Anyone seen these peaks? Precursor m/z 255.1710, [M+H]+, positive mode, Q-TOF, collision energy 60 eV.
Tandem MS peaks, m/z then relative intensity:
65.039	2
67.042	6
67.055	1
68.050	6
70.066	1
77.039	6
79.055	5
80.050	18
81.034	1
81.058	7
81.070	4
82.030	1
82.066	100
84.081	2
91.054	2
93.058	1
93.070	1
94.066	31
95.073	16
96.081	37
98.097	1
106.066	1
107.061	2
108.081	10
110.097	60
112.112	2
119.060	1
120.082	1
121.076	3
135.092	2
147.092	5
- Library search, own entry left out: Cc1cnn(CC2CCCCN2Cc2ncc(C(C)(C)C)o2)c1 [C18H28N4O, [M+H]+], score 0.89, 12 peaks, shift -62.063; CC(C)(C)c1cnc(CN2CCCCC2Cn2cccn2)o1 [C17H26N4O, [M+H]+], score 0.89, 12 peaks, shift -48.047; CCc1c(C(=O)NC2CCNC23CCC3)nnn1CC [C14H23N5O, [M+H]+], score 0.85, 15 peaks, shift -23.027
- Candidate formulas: C10H23FN2O4 (-1.8 ppm), C13H22N2O3 (+2.7 ppm), C11H24F2N2S (+3.5 ppm), C7H23N6O2P (+6.7 ppm); 8 CHNOPSFCl formulas within 10 ppm
- Identify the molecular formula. C13H22N2O3
- MS2 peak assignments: 110.097 C7H12N+; 96.081 C6H10N+; 94.066 C6H8N+; 82.066 C5H8N+; 80.050 C5H6N+
- DBE: 4
- Assigned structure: COCc1cc(CN2CCCC(C)(OC)C2)no1
